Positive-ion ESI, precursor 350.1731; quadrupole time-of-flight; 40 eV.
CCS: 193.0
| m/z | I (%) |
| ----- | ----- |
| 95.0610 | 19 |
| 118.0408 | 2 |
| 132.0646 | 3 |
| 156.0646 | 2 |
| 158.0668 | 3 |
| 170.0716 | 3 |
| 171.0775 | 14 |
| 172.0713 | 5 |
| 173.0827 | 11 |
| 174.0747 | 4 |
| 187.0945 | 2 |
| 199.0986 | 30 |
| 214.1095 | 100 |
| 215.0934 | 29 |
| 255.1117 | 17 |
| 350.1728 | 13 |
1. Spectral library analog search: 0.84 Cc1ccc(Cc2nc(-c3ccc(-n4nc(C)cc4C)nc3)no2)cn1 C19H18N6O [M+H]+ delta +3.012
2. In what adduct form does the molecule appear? [M+H]+
3. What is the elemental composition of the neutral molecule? C18H19N7O
4. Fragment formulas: 255.1117 C13H13N5O+; 214.1095 C11H12N5+; 95.0610 C5H7N2+
5. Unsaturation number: 13
6. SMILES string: Cc1cc(C)n(-c2ccc(-c3noc(CCc4cnn(C)c4)n3)cn2)n1
